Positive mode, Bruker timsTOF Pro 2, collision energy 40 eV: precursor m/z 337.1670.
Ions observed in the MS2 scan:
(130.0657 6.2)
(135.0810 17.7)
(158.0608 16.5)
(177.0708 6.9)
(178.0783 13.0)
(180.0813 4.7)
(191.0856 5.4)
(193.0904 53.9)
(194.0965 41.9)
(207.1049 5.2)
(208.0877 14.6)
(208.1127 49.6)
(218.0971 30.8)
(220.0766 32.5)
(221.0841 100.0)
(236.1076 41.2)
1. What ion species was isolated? [M+H]+
2. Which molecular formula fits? C19H20N4O2
3. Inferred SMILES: COC(C)(C(=O)Nc1cccc(Cn2cncn2)c1)c1ccccc1
